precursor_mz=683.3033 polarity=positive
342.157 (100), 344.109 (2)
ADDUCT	[2M+H]+
FORMULA	C17H19N5O3
FRAGMENTS	342.157 C17H20N5O3+
INSTRUMENT	Bruker timsTOF Pro 2
COLLISION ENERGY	40 eV
CCS	241.4
